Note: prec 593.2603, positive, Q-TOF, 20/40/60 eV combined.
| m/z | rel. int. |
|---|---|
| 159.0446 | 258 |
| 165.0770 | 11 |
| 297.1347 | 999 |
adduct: [2M+H]+
formula: C16H16N4O2
fragments: 297.1347 C16H17N4O2+; 159.0446 C10H7O2+
smiles: Cc1cccc2cc(C(=O)N3CCn4c(C)nnc4C3)oc12
